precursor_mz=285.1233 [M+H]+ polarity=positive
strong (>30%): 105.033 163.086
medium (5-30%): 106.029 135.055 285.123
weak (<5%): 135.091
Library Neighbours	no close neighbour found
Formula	C16H16N2O3
Diagnostic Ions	105.033 = benzoyl
Smiles	O=C(NCCCOC(=O)c1ccccc1)c1ccncc1
Instrument	Orbitrap ID-X
Collision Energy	NCE 30
